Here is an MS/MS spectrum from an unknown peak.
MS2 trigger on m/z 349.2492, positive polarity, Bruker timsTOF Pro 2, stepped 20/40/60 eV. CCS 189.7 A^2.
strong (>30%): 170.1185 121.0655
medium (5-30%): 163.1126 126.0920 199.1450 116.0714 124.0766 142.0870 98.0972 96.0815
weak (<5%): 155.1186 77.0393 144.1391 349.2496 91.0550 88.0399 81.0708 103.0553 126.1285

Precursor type [M+H]+; M(neutral) = 349.2492 - 1.0073 = 348.2419 Da.
Candidates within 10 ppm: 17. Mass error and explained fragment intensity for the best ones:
C17H33FN2O4 -1.5 ppm, 61%
C20H32N2O3 +1.8 ppm, 99%
C14H33N6O2P +4.8 ppm, 66%
C13H29FN8O2 +6.2 ppm, 65%
C17H36N2O3S -7.9 ppm, 61%
Fragment-based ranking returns C20H32N2O3; error = +1.8 ppm, RDBE = 6.
How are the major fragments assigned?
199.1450 C10H19N2O2+, loss of C10H14O
170.1185 C9H16NO2+, loss of C11H17NO
163.1126 C11H15O+, loss of C9H18N2O2
126.0920 C7H12NO+, loss of C13H21NO2
121.0655 C8H9O+, loss of C12H24N2O2
Likely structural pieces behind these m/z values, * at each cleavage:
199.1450 *CNC(=O)N1CCCC(COCC)C1
170.1185 *C(=O)N1CCCC(COCC)C1
163.1126 *Cc1ccc(OCCC)cc1C
Structure: CCCOc1ccc(CNC(=O)N2CCCC(COCC)C2)c(C)c1 (C20H32N2O3).
